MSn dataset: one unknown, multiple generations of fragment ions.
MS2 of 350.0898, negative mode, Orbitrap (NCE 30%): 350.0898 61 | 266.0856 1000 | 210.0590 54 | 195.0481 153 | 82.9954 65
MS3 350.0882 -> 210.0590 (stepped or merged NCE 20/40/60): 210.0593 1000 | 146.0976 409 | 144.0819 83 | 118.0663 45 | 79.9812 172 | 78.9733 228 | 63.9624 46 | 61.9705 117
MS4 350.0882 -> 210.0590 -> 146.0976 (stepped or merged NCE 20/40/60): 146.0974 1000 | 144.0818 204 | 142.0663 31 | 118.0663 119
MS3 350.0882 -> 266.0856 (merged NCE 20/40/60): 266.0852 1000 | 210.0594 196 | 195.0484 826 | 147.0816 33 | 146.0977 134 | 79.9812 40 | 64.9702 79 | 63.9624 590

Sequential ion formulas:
C17H20NO3S2- -(C7H8OS)-> C10H12NO2S-
C17H20NO3S2- -(C4H4S)-> C13H16NO3S-
- Fragmented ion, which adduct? [M-H]-
- What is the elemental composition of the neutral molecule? C17H21NO3S2
- Can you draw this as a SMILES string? CC(O)(CNS(=O)(=O)c1ccc2c(c1)CCCC2)c1cccs1
